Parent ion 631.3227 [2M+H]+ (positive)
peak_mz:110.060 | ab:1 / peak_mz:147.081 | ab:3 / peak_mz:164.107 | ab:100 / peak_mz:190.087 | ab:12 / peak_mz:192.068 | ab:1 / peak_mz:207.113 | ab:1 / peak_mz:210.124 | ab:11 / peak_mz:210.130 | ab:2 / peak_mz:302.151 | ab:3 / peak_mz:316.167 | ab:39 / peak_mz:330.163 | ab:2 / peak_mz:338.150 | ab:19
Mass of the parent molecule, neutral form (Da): 315.1583. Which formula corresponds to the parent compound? C17H21N3O3. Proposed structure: Cc1cc(CCNC(=O)N2Cc3ccccc3OCC2C)on1. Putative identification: 3-methyl-N-[2-(3-methyl-1,2-oxazol-5-yl)ethyl]-2,3,4,5-tetrahydro-1,4-benzoxazepine-4-carboxamide. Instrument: Bruker timsTOF Pro 2. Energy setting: 40 eV. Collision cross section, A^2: 239.9.
